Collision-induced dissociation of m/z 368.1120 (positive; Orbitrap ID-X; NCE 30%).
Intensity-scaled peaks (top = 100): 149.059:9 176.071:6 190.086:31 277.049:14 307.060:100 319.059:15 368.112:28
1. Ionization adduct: [M+H]+
2. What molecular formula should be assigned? C20H17NO6
3. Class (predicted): Alkaloids and derivatives / Phthalide isoquinolines
4. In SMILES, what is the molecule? CN1CCc2cc3c(cc2C1C1OC(=O)c2c1ccc1c2OCO1)OCO3
5. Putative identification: bicuculline
6. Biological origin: Fumaria parviflora, Fumaria vaillantii, among others
